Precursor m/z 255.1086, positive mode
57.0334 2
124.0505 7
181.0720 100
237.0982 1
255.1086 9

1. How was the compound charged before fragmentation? [M+H]+
2. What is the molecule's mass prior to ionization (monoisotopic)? 254.1015
3. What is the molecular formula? C10H14N4O4
4. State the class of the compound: Imidazopyrimidines / Purines and purine derivatives
5. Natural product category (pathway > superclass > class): Alkaloids / Pseudoalkaloids
6. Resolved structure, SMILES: Cn1c(=O)c2c(ncn2CC(O)CO)n(C)c1=O
7. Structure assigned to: dyphylline
8. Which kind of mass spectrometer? Orbitrap ID-X
9. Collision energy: 30% (normalized)
